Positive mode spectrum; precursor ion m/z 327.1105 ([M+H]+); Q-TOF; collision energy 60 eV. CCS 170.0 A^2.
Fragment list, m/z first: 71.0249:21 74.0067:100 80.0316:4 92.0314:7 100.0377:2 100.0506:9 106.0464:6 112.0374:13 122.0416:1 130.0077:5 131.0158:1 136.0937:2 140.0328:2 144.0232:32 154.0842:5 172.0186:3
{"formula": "C11H17F3N4O2S", "smiles": "CC(C)CN(CC(F)(F)F)C(=O)CSc1n[nH]c(=O)n1C"}
